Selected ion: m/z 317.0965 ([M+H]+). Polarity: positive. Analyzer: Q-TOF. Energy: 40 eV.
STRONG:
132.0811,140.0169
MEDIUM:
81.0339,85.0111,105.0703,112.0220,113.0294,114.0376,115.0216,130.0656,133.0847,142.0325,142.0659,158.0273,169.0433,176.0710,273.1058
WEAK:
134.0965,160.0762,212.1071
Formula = C16H16N2O3S
Smiles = C(C)c1ncsc1C(=O)N1CCc2ccccc2C1C(=O)O
